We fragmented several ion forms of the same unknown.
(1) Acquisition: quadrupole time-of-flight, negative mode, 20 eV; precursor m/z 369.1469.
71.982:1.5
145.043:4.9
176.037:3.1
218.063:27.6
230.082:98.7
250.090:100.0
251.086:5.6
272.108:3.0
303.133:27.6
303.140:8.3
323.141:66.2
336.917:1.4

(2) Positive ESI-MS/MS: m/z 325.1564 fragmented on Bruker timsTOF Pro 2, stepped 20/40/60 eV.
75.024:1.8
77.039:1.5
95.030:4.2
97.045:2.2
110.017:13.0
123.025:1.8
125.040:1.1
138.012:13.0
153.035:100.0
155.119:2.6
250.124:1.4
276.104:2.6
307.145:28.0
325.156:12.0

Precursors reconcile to 324.1487 from 369.1469 as [M+HCOO]-; 324.1491 from 325.1564 as [M+H]+.
1. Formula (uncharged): C16H21FN2O4
2. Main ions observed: from the [M+H]+ precursor, 307.145 C16H20FN2O3+; 153.035 C8H6FO2+; 138.012 C7H3FO2+; 110.017 C6H3FO+; 95.030 C6H4F+
3. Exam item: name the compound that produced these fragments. 2-[1-(2-fluoro-6-methoxybenzoyl)-3-hydroxypiperidin-3-yl]-N-methylacetamide
4. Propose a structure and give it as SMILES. C(=O)(c1c(F)cccc1OC)N1CCCC(O)(CC(=O)NC)C1
